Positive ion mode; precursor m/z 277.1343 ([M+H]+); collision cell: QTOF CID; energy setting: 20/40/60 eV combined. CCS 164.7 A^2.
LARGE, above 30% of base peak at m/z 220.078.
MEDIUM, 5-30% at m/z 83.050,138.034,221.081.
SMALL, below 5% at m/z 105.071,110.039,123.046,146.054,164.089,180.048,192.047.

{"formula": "C15H17FN2O2", "smiles": "CC1CC1C(=O)Nc1ccc(F)cc1C(=O)NC1CC1"}
